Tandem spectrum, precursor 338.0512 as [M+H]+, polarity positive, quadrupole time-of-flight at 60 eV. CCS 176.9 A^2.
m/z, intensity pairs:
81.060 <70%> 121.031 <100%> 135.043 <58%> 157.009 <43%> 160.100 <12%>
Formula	C12H13F2NO6S
Rdbe	6
Smiles	c1cc2c(cc1S(=O)(=O)NC(C)(C)CC(=O)O)OC(F)(F)O2
